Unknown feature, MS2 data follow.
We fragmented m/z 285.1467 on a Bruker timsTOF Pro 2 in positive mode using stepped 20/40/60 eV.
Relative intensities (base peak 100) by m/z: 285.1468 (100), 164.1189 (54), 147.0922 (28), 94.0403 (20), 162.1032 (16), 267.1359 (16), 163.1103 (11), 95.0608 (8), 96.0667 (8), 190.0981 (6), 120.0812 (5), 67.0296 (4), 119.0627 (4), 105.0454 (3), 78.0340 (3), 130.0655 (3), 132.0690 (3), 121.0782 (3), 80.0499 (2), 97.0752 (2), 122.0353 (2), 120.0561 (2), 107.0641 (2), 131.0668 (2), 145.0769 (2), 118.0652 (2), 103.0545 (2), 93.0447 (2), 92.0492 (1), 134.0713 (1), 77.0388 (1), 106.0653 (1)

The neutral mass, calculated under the [M+H]+ assumption, is 285.1467 - 1.0073 = 284.1394 Da.
27 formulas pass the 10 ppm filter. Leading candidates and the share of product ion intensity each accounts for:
C11H17FN6O2 -1.0 ppm, 92%
C12H21N4O2P -2.8 ppm, 86%
C14H16N6O +3.0 ppm, 91%
Fragment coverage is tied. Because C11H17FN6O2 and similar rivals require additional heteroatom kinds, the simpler C14H16N6O is chosen (+3.0 ppm; RDBE 10).
With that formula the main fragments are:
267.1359 C14H15N6+, loss of water (H2O)
164.1189 C9H14N3+, loss of C5H3N3O
162.1032 C9H12N3+, loss of C5H5N3O
147.0922 C9H11N2+, loss of C5H6N4O
94.0403 C4H4N3+, loss of C10H13N3O
For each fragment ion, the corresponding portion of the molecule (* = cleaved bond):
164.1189 *Nc1ccc(N2CCCC2)cn1
162.1032 *Nc1ccc(N2CCCC2)cn1
147.0922 *c1ccc(N2CCCC2)cn1
94.0403 *c1nccnc1N
Compound: 3-amino-N-[5-(pyrrolidin-1-yl)pyridin-2-yl]pyrazine-2-carboxamide. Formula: C14H16N6O. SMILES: Nc1nccnc1C(=O)Nc1ccc(N2CCCC2)cn1.
